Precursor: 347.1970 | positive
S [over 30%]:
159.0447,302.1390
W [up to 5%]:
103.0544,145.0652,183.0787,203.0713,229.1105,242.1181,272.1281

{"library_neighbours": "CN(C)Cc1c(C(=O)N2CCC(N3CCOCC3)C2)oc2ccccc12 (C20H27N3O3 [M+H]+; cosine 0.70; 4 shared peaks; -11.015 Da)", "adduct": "[M+H]+", "neutral_mass": "346.1893", "formula": "C19H26N2O4", "rdbe": "8", "groups": "amide; methoxy; tertiary amine; benzene ring; morpholine; furan", "smiles": "COCC1(CN(C)C)COCCN1C(=O)c1cc2c(C)cccc2o1", "name": "{[3-(methoxymethyl)-4-(4-methyl-1-benzofuran-2-carbonyl)morpholin-3-yl]methyl}dimethylamine", "instrument": "Bruker timsTOF Pro 2", "collision_energy": "40 eV", "ccs": "185.4"}
